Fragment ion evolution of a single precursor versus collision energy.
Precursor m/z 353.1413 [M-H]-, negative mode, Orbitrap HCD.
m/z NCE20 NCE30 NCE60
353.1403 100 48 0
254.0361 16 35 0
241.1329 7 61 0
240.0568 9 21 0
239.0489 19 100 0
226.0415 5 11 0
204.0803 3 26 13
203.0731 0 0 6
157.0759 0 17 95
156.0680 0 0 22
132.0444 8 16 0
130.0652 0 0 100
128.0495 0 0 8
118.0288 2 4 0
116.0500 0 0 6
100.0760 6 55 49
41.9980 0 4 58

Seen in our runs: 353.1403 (C21H22ClN2O-) tops the low-energy scan, 130.0652 (C9H8N-) tops the high-energy scan.
FRAGMENTS: 241.1329 C15H17N2O-; 240.0568 C15H11ClN-; 204.0803 C15H10N-; 157.0759 C10H9N2-; 156.0680 C10H8N2-; 130.0652 C9H8N-; 100.0760 C5H10NO-; 41.9980 CNO-
FORMULA: C21H23ClN2O
SMILES: c1cccc(Cl)c1C(CNC(=O)CC(C)C)c1c[nH]c2ccccc12
NAME: N-[2-(2-chlorophenyl)-2-(1H-indol-3-yl)ethyl]-3-methylbutanamide
